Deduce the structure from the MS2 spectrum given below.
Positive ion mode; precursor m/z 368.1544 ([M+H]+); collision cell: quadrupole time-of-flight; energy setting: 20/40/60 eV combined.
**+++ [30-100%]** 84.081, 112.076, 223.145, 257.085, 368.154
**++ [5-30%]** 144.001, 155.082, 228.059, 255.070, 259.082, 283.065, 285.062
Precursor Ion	C18H24ClFN3O2+
Diagnostic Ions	84.081 = tetrahydropyridinium (piperidine type)
Formula	C18H23ClFN3O2
Rdbe	8
Groups	amide; urea; benzene ring; piperidine; aryl fluoride; aryl chloride
Smiles	O=C(Nc1ccc(F)c(Cl)c1)C1CCCN(C(=O)NC2CCCC2)C1
Name	N3-(3-chloro-4-fluorophenyl)-N1-cyclopentylpiperidine-1,3-dicarboxamide
